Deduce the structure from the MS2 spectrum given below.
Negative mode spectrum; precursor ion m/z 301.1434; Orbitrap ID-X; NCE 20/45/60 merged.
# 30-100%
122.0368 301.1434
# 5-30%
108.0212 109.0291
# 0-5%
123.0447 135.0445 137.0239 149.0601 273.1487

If [M-H]- is correct, the neutral compound is 301.1434 + 1.0073 = 302.1507 Da.
Within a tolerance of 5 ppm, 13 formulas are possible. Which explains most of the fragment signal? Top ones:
C12H23N4O3P -0.3 ppm, 97%
C11H19FN6O3 +1.4 ppm, 97%
C18H22O4 -3.7 ppm, 100%
C16H21F3O2 +4.3 ppm, 95%
We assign C18H22O4, which fits the MS/MS peaks best (-3.7 ppm; RDBE = 8).
Formulas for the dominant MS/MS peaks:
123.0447 C7H7O2-, loss of C11H14O2
122.0368 C7H6O2-, loss of C11H15O2
109.0291 C6H5O2-, loss of C12H16O2
108.0212 C6H4O2-, loss of C12H17O2
What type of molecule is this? Lignans, neolignans and related compounds > Dibenzylbutane lignans
Organisms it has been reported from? Schisandra chinensis, Larrea tridentata, Larrea divaricata and others
The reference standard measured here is Masoprocol, C18H22O4, CC(Cc1ccc(O)c(O)c1)C(C)Cc1ccc(O)c(O)c1.
